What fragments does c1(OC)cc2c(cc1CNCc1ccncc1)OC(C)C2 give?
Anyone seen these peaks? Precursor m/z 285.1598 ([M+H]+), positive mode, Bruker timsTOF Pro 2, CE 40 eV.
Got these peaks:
#m/z (Th)	Relative intensity	Ion
177.0915	61	C11H13O2+
149.0970	10	C10H13O+
147.0810	100	C10H11O+
132.0575	5	C9H8O+
121.0653	28	C8H9O+
119.0861	21	C9H11+
119.0497	25	C8H7O+
117.0701	11	C9H9+
105.0701	5	C8H9+
103.0546	6	C8H7+
93.0704	6	C7H9+
91.0549	38	C7H7+
